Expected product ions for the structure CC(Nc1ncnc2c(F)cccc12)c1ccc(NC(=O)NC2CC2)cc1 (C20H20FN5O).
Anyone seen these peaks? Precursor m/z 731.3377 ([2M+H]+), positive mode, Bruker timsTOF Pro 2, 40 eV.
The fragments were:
120.081 (11) C8H10N+
164.062 (21) C8H7FN3+
203.118 (100) C12H15N2O+
Ion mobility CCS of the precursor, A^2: 254.9
